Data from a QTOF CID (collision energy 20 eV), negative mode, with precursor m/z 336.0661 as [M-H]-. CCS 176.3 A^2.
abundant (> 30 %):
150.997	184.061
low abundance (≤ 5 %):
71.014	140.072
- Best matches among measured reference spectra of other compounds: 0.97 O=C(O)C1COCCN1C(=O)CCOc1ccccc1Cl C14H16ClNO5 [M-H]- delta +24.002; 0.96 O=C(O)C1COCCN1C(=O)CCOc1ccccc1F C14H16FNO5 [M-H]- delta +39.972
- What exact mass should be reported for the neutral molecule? 337.0732
- Formulas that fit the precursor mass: C14H15N3O5S (+0.4 ppm), C14H21ClFNOS2 (-1.0 ppm), C13H13FN5O3P (-1.9 ppm), C12H17FNO7P (+2.1 ppm); 93 CHNOPSFCl formulas within 10 ppm
- Determine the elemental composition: C14H15N3O5S
- Fragment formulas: 184.061 C8H10NO4-, 150.997 C6H3N2OS-, 71.014 C3H3O2-
- Loss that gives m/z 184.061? C6H4N2OS
- How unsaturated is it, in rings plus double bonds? 9
- Can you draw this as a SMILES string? O=C(O)C1COCCN1C(=O)CCn1cnc2sccc2c1=O
